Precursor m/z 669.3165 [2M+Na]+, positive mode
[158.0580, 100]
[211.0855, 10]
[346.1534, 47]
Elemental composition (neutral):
C19H21N3O2
Identify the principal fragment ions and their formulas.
346.1534 C19H21N3NaO2+; 158.0580 C8H9NNaO+
What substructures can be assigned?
amide; benzene ring; pyridine; indole
Structure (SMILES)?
c1ccc2c(c1)c(C(=O)NCc1c(C)cc(C)[nH]c1=O)cn2CC
Instrument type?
Bruker timsTOF Pro 2
CE:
60 eV
CCS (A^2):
252.6
